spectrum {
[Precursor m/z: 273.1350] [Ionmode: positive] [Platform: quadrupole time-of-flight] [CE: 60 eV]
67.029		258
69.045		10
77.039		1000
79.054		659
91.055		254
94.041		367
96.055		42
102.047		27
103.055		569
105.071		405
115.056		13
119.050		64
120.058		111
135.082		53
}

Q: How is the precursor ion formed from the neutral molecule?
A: [M+H]+
Q: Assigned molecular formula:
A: C14H16N4O2
Q: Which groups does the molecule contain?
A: amide; methoxy; benzene ring
Q: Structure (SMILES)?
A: COc1ccccc1CCNC(=O)c1nccnc1N
